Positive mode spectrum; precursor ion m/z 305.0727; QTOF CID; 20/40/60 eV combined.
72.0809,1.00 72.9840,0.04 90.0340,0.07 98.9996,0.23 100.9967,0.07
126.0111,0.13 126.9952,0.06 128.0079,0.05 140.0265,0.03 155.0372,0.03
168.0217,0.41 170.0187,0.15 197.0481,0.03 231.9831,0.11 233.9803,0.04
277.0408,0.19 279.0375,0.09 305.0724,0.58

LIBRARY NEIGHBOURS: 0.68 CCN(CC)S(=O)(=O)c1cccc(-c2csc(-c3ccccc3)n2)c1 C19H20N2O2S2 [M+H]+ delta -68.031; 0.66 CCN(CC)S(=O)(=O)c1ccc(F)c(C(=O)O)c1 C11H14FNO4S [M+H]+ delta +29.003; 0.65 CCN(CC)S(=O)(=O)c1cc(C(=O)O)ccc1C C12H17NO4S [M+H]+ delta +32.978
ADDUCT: [M+H]+
FORMULA: C12H17ClN2O3S
FRAGMENTS: 277.0408 C10H14ClN2O3S+, 231.9831 C8H7ClNO3S+, 168.0217 C8H7ClNO+, 126.0111 C6H5ClN+, 72.0809 C4H10N+
NAME: N-[4-chloro-3-(diethylsulfamoyl)phenyl]acetamide
SMILES: CCN(CC)S(=O)(=O)c1cc(NC(C)=O)ccc1Cl
